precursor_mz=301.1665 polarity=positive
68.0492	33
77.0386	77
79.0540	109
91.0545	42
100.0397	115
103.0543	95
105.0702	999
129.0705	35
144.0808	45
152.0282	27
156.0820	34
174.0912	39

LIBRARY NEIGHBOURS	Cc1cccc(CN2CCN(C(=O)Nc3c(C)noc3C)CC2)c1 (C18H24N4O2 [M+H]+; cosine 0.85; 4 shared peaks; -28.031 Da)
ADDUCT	[M+H]+
CANDIDATE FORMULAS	C16H20N4O2 (+2.0 ppm), C12H25FO7 (+2.6 ppm), C8H25ClN8S (-6.4 ppm), C12H26ClFN2O3 (-7.9 ppm); 25 CHNOPSFCl formulas within 10 ppm
FORMULA	C16H20N4O2
FRAGMENTS	105.0702 C8H9+; 103.0543 C8H7+; 100.0397 C4H6NO2+; 79.0540 C6H7+; 77.0386 C6H5+
DIAGNOSTIC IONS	91.0545 = benzyl/tropylium; 77.0386 = phenyl
SMILES	COC1CCN(C(=O)c2cn(CCc3ccccc3)nn2)C1
INSTRUMENT	Bruker timsTOF Pro 2
COLLISION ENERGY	40 eV
CCS	166.5
